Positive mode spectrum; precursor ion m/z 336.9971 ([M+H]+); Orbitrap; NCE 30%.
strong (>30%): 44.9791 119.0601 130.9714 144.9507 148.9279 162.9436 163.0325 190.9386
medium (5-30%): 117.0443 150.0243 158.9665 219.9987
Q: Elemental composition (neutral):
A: C13H9ClN4OS2
Q: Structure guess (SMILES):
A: C(=O)(CSc1nnnn1-c1ccccc1)c1ccc(Cl)s1
Q: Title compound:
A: 1-(5-chloro-2-thienyl)-2-[(1-phenyl-1H-tetraazol-5-yl)sulfanyl]ethanone
